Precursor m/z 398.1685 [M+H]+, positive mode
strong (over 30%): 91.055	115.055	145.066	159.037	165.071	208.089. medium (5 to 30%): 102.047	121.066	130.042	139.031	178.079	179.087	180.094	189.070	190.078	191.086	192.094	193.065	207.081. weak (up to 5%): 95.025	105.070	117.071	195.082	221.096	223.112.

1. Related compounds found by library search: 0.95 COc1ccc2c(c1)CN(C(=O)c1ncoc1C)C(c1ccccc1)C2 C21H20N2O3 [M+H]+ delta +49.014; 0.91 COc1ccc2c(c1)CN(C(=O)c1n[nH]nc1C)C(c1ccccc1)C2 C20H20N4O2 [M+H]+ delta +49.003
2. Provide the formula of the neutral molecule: C22H21F2N3O2
3. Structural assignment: COc1ccc2c(c1)CN(C(=O)c1ccn(CC(F)F)n1)C(c1ccccc1)C2
4. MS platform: Bruker timsTOF Pro 2
5. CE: 60 eV
6. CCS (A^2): 193.7
